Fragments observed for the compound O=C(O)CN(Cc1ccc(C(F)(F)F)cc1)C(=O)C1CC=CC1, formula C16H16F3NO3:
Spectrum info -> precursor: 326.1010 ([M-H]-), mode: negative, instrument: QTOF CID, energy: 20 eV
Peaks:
No.	Ion m/z	rel_int
1	326.1019	90
2	282.1120	32
3	267.0888	5
4	264.1013	4
5	262.1055	9
6	242.0989	7
7	232.0598	30
8	214.0489	6
9	185.0775	4
10	159.0432	100
11	109.0660	16
